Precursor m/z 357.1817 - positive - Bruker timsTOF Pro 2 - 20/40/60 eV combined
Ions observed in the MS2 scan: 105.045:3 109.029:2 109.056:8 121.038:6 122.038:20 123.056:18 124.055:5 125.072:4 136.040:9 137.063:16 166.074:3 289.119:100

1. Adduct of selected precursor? [M+H]+
2. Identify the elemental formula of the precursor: C20H25N2O4+
3. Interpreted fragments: 289.119 C15H17N2O4+; 136.040 C7H6NO2+; 125.072 C6H9N2O+; 123.056 C6H7N2O+; 122.038 C7H6O2+
4. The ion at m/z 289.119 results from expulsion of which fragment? C5H8
5. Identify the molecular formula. C20H24N2O4
6. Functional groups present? amide; methoxy; benzene ring; pyridine
7. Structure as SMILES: COc1ccccc1OCC(=O)NCc1ccnc(OC2CCCC2)c1
